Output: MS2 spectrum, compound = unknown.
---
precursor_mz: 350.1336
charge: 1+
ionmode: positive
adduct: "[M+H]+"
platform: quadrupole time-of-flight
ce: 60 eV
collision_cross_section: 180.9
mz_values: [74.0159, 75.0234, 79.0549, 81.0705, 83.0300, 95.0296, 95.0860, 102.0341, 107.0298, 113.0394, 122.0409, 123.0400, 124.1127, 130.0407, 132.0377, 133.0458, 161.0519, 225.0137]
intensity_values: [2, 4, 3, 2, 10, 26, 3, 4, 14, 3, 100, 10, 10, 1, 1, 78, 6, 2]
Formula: C17H20FN3O2S
Smiles: O=S(=O)(c1cnn(-c2ccccc2F)c1)N1CCC2(CCCC2)C1
